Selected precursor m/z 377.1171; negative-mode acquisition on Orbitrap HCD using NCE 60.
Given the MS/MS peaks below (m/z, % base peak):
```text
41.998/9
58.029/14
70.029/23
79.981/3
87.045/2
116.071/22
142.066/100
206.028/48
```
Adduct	[M-H]-
Neutral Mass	378.1249
Precursor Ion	C18H21N2O5S-
Fragments	206.028 C10H8NO2S-; 116.071 C5H10NO2-; 79.981 H2NO2S-; 70.029 C3H4NO-; 58.029 C2H4NO-; 41.998 CNO-
Diagnostic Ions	41.998 = cyanate
Formula	C18H22N2O5S
Rdbe	9
Groups	carboxylic acid; amide; sulfonamide; benzene ring
Name	2,2-dimethyl-3-[3-(naphthalene-2-sulfonamido)propanamido]propanoic acid
Smiles	CC(C)(CNC(=O)CCNS(=O)(=O)c1ccc2ccccc2c1)C(=O)O
